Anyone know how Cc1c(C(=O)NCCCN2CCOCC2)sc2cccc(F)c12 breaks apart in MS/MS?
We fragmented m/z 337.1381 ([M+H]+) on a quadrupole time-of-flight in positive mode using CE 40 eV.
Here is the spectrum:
s (above 30% of base peak): 193.012 | m (5-30%): 195.009, 250.070 | w (below 5%): 165.017
CCS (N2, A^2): 177.7
